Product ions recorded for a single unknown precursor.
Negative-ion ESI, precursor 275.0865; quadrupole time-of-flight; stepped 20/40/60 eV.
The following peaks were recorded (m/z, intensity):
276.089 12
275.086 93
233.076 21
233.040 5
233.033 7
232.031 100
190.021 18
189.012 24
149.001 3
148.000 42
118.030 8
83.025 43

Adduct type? [M-H]-
Empirical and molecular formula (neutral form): C14H16N2O2S
Annotation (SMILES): CCCOc1ccc(-c2csc(NC(C)=O)n2)cc1
